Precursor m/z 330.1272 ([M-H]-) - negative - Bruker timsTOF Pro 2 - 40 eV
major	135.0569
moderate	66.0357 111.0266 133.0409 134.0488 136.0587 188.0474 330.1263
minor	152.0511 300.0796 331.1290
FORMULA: C17H18FN3O3
GROUPS: amide, methoxy, benzene ring, pyrimidine, aryl fluoride
SMILES: C1CC1c1nc(C(=O)NC(C)c2cc(F)ccc2OC)cc(=O)[nH]1
